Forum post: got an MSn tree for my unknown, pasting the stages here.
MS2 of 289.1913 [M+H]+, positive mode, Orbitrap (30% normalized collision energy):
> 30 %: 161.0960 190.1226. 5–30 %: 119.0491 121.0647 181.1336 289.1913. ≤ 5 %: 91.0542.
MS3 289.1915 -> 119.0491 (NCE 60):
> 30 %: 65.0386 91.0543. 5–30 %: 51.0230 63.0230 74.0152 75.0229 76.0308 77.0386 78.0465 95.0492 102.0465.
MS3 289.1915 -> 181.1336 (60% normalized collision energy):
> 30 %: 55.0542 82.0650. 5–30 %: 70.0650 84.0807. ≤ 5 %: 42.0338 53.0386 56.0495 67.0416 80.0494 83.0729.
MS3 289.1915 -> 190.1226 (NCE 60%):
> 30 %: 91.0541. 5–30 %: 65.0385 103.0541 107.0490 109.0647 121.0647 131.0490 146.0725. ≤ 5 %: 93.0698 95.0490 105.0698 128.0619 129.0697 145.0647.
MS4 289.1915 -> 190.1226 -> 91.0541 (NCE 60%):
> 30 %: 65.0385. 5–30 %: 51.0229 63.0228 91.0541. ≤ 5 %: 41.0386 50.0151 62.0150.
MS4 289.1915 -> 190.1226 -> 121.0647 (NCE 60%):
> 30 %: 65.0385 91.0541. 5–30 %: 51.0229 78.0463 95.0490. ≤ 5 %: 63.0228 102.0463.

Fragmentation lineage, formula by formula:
C17H25N2O2+ -(C9H18N2O)-> C8H7O+
C17H25N2O2+ -(C7H8O)-> C10H17N2O+
C17H25N2O2+ -(C5H9NO)-> C12H16NO+ -(C5H9NO)-> C7H7+
C17H25N2O2+ -(C5H9NO)-> C12H16NO+ -(C4H7N)-> C8H9O+
- Formula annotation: C17H24N2O2
- Structure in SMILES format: c1(C2CCCN2CC(=O)NCC2CC2)ccccc1OC
